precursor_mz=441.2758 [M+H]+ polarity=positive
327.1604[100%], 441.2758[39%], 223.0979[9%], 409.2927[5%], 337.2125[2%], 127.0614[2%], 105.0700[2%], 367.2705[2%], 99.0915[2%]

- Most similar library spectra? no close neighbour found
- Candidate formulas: C27H32N6 (-0.7 ppm), C22H43F2O2PS (-1.0 ppm), C18H38ClFN6O3 (+1.7 ppm), C16H37FN8O3S (-1.8 ppm), C18H40N4O6S (+3.8 ppm); 37 CHNOPSFCl formulas within 5 ppm
- Chemical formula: C27H32N6
- Annotated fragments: 327.1604 C21H19N4+, 223.0979 C13H11N4+
- Substructure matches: tertiary amine; benzene ring; piperazine; pyrimidine
- Best-matching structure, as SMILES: CCN1CCN(Cc2ccc(-c3cc4c(NC(C)c5ccccc5)ncnc4[nH]3)cc2)CC1
- Which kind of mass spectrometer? Orbitrap ID-X
- CE: 20% (normalized)
